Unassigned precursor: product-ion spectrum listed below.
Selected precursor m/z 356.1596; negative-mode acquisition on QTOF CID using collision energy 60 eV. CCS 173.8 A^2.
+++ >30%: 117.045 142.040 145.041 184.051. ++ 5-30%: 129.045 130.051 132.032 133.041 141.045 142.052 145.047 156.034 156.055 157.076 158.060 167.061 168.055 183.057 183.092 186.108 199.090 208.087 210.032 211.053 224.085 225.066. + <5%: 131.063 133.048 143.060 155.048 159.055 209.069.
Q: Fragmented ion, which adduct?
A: [M-H]-
Q: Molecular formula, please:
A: C17H22F3N3O2
Q: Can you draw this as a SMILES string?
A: CC1CN(CC(=O)N(CC(F)(F)F)C(C)C)c2ccccc2NC1=O
